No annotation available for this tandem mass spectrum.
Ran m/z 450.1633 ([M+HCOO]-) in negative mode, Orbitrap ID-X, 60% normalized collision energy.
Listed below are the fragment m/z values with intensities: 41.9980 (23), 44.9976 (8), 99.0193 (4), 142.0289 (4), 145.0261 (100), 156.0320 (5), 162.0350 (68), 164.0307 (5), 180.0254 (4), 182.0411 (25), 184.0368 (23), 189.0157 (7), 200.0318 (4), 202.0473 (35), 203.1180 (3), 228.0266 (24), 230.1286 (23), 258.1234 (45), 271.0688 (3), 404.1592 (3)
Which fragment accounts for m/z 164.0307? C9H4F2N-
Assigned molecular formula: C21H22F3N3O2
Structure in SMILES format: c1cc(C(=O)NCC(=O)NC2CCN(Cc3ccccc3)C2)cc(C(F)(F)F)c1
